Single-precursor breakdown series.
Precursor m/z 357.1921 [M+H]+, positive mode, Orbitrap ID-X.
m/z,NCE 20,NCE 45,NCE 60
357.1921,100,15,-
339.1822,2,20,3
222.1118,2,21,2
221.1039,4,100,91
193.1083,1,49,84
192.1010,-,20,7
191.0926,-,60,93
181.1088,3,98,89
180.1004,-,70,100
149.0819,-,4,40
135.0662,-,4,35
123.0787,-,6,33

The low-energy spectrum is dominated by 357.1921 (C19H25N4O3+), the high-energy spectrum by 180.1004 (C8H12N4O+).
Major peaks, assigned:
339.1822 C19H23N4O2+, 221.1039 C10H13N4O2+, 193.1083 C9H13N4O+, 191.0926 C9H11N4O+, 181.1088 C8H13N4O+, 180.1004 C8H12N4O+, 149.0819 C7H9N4+, 135.0662 C6H7N4+
Molecular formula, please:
C19H24N4O3
Structure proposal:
CC(C)c1ccc(OCC(=O)Nc2cc(N3CCOCC3)ncn2)cc1
